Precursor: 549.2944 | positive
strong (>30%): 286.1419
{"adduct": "[2M+Na]+", "formula": "C15H21NO3", "precursor_ion": "C30H42N2NaO6+", "instrument": "Bruker timsTOF Pro 2", "collision_energy": "20 eV", "ccs": "233.6"}
